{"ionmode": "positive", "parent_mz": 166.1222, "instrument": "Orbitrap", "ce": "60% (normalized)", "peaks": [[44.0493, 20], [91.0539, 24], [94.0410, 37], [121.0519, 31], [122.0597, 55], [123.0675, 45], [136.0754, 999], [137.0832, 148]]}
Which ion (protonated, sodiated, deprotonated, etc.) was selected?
[M]+
So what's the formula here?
C10H16NO+
Known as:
edrophonium
Output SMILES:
CC[N+](C)(C)c1cccc(O)c1
